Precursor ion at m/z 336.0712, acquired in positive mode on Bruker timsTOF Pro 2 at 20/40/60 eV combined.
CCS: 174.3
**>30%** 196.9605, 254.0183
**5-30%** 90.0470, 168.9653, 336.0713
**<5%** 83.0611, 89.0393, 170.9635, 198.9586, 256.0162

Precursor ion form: [M+H]+. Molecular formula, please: C15H18BrN3O. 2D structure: Brc1ccc(C(=O)NCCCn2ccnc2C)cc1C.
